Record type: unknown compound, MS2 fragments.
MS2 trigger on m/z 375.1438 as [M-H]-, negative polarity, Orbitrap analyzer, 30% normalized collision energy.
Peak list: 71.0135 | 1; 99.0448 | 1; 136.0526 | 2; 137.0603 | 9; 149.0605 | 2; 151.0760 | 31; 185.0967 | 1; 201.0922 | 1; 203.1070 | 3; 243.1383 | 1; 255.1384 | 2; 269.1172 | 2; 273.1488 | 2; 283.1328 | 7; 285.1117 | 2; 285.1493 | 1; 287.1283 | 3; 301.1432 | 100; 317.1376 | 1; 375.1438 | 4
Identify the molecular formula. C20H24O7. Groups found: lactone, ketone, alcohol. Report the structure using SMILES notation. C=C1C(O)C2(O)OCC34C(CC5C(C)=CC(=O)C(O)C5(C)C23)OC(=O)CC14. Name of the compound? Ailanthone. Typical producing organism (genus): Ailanthus.
